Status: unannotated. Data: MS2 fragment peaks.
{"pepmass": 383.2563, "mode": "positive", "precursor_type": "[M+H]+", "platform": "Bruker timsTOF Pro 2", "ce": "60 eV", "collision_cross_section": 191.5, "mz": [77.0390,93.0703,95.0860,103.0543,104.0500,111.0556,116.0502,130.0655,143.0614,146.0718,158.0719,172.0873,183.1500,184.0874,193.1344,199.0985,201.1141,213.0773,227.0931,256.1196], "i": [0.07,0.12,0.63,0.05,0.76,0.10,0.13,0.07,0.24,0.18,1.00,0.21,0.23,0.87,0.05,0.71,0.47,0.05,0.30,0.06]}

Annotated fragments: 199.0985 C11H11N4+, 184.0874 C11H10N3+, 158.0719 C9H8N3+, 104.0500 C7H6N+, 95.0860 C7H11+
Peak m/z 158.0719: C9H8N3+
Which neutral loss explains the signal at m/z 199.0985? C10H20N2O
Formula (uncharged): C21H30N6O
From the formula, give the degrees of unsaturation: 10
Anyone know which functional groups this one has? tertiary amine, urea, benzene ring
Structure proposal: CN(C)CC1(CNC(=O)N2CCn3c(nnc3-c3ccccc3)C2)CCCC1
